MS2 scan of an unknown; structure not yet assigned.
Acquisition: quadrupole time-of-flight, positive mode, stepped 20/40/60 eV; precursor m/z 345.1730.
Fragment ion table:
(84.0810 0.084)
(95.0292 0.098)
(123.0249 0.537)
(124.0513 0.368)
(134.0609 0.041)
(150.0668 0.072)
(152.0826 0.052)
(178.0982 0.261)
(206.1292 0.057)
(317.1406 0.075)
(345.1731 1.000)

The [M+H]+ assignment implies a neutral mass of 345.1730 - 1.0073 = 344.1657 Da.
Filtering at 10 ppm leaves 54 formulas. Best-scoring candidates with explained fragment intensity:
C11H21FN10S +0.5 ppm, 100%
C15H22F2N4O3 -0.8 ppm, 100%
C18H21FN4O2 +2.5 ppm, 100%
Fragment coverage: C18H21FN4O2 equals C11H21FN10S. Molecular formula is C18H21FN4O2 (+2.5 ppm, RDBE 10).
Peak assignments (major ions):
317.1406 C16H18FN4O2+, loss of ethylene (C2H4)
206.1292 C11H16N3O+, loss of C7H6FNO
123.0249 C7H4FO+, loss of C11H18N4O
95.0292 C6H4F+, loss of C12H18N4O2
84.0810 C5H10N+, loss of C13H12FN3O2; tetrahydropyridinium (piperidine type)
Substructure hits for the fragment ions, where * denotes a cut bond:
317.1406 *Oc1cc(N2CCC(NC(=O)c3ccccc3F)CC2)ncn1
206.1292 *C1CCN(c2cc(OCC)ncn2)CC1
123.0249 *C(=O)c1ccccc1F
95.0292 *c1ccccc1F
Record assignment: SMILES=c1(F)ccccc1C(=O)NC1CCN(c2cc(OCC)ncn2)CC1; formula=C18H21FN4O2
